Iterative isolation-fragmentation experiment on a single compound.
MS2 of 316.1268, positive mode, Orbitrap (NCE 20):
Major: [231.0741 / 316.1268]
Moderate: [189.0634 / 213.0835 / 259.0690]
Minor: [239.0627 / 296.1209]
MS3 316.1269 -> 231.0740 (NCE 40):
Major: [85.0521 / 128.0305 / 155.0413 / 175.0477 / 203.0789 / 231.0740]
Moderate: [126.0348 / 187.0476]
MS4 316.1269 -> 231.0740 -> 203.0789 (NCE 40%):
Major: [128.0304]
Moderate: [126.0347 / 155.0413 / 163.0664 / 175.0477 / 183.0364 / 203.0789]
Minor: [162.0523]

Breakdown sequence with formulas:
C14H17F3N3O2+ -(C4H7NO)-> C10H10F3N2O+ -(CO)-> C9H10F3N2+
1. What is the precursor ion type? [M+H]+
2. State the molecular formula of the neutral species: C14H16F3N3O2
3. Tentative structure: O=C(NC1CC1)C1CN(c2ncccc2C(F)(F)F)CCO1
